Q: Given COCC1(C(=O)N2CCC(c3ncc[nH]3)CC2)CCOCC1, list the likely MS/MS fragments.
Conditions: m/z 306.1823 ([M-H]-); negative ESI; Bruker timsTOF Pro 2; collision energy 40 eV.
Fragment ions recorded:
  pk 106.0550 10
  pk 121.0778 100
  pk 133.0778 8
  pk 150.1064 3
  pk 172.0963 3
  pk 306.1827 12
